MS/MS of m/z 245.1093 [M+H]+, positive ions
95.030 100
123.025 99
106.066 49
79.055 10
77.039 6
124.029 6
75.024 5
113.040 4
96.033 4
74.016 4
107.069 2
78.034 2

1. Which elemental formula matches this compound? C14H13FN2O
2. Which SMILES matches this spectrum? Cc1cccnc1CNC(=O)c1cccc(F)c1
3. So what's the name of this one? 3-fluoro-N-[(3-methylpyridin-2-yl)methyl]benzamide
4. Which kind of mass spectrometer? Bruker timsTOF Pro 2
5. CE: 40 eV
